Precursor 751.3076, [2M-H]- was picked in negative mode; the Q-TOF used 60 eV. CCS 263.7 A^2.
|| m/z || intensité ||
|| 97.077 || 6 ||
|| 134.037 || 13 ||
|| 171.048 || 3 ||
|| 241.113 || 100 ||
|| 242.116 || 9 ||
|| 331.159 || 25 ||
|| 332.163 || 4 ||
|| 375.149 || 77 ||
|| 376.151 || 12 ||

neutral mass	376.1569
formula	C18H24N4O3S
fragments	241.113 C10H17N4OS-; 134.037 C6H4N3O-
smiles	CC(C)Cn1c(SCc2ccc(C(=O)O)cc2)nnc1N1CCOCC1
